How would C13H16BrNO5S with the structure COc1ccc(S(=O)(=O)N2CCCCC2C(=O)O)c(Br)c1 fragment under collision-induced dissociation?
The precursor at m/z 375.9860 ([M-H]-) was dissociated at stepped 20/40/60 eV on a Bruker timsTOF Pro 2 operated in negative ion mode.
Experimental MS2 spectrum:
78.919 = 100 = Br- / 114.010 = 6 / 179.025 = 12 = C5H9NO4S- / 248.922 = 45 = C7H6BrO3S- / 375.985 = 23 = C13H15BrNO5S-
CCS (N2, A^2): 175.0
